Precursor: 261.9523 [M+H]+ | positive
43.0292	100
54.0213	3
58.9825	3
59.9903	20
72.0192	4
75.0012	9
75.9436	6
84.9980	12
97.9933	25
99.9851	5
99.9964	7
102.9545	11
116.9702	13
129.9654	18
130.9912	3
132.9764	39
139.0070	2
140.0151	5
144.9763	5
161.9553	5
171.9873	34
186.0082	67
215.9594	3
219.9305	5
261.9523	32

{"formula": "C5H3N5O2S3", "precursor_ion": "C5H4N5O2S3+", "smiles": "Nc1nnc(Sc2ncc([N+](=O)[O-])s2)s1", "instrument": "Orbitrap ID-X", "collision_energy": "NCE 30%"}
